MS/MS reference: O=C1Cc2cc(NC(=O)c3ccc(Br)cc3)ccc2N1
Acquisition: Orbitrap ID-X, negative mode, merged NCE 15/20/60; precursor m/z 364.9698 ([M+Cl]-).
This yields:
78.918;32, 173.035;55, 328.993;100
